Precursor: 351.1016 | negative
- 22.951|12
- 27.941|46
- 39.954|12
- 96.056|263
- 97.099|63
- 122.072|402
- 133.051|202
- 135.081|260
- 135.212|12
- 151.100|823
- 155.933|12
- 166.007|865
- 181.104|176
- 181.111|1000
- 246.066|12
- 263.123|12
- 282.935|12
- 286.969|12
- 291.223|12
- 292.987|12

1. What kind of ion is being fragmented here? [M-H]-
2. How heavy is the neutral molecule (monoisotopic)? 352.1102
3. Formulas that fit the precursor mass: C14H14F2N6O3 (-1.9 ppm), C16H18ClFN4O2 (-3.8 ppm), C10H18FN6O5P (+8.1 ppm), C9H20F3N4O5P (-9.8 ppm); 99 CHNOPSFCl formulas within 10 ppm
4. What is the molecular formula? C16H18ClFN4O2
5. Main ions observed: 166.007 C8H5ClNO-, 133.051 C6H5N4-, 122.072 C6H8N3-, 96.056 C4H6N3-
6. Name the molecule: 2-(2-chloro-6-fluorophenyl)-N-{[(2S,3S)-2-(5-methyl-4H-1,2,4-triazol-3-yl)oxolan-3-yl]methyl}acetamide
7. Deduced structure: Cc1nnc(C2OCCC2CNC(=O)Cc2c(F)cccc2Cl)[nH]1
8. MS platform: Bruker timsTOF Pro 2
9. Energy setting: 60 eV
10. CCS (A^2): 190.7
